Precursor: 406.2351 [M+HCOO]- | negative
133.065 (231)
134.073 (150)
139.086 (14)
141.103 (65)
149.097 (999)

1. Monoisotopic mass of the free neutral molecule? 361.2365
2. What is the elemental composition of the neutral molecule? C20H31N3O3
3. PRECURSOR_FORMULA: C21H32N3O5-
4. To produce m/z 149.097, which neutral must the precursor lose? C11H19N3O4
5. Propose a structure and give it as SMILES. CC(=O)NC1CCCN(C(=O)NCCOc2cccc(C(C)(C)C)c2)C1
6. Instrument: Bruker timsTOF Pro 2
7. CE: 60 eV
8. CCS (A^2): 205.7
